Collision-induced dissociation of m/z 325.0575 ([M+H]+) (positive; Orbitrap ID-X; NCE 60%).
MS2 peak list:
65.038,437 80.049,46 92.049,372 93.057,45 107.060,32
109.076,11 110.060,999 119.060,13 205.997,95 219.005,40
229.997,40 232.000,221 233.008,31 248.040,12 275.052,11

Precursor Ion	C16H13N4S2+
Fragments	232.000 C10H6N3S2+; 92.049 C6H6N+; 80.049 C5H6N+
Formula	C16H12N4S2
Groups	aniline nitrogen; pyridine; thiophene; pyrimidine
Smiles	c1ccc(CNc2ncnc3scc(-c4cccs4)c23)nc1
